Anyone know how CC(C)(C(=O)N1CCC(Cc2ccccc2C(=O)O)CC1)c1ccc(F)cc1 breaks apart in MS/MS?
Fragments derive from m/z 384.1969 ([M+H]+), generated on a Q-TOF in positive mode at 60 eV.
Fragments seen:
109.0453:100[C7H6F+] 115.0548:4[C9H7+] 128.0627:4 129.0703:16[C10H9+] 137.0765:38[C9H10F+] 155.0861:12 184.1128:5 260.1650:4[C16H22NO2+]
CCS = 191.3
